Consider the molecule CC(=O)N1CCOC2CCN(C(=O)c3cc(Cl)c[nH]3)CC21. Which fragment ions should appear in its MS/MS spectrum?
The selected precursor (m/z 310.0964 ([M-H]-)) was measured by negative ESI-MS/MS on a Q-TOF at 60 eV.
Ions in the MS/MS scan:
(80.0497, 0.09) C5H6N-
(89.9974, 0.02) C5NO-
(98.9875, 0.75)
(99.9951, 1.00) C4H3ClN-
(100.0397, 0.28) C4H6NO2-
(124.9912, 0.09) C5H2ClN2-
(126.9825, 0.25) C5H2ClNO-
(143.0022, 0.14) C5H4ClN2O-
(155.0016, 0.05) C6H4ClN2O-
(157.0178, 0.06) C6H6ClN2O-
(169.0175, 0.04) C7H6ClN2O-
(207.0335, 0.03) C10H8ClN2O-
(209.0500, 0.02) C10H10ClN2O-
(268.0847, 0.09) C12H15ClN3O2-
Ion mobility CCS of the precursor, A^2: 170.0
